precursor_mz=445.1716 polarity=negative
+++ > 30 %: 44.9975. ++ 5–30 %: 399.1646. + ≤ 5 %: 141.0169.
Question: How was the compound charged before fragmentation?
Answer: [M+HCOO]-
Question: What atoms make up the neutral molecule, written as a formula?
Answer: C21H25FN4OS
Question: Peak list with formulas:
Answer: 399.1646 C21H24FN4OS-
Question: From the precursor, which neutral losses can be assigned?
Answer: CH2O2 (formic acid from the adduct) to 399.1646
Question: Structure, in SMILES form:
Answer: O=C(CSc1ccc(F)cc1)NC1CCN(c2cc3c(nn2)CCCC3)CC1
Question: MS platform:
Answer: Orbitrap ID-X
Question: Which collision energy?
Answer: NCE 15
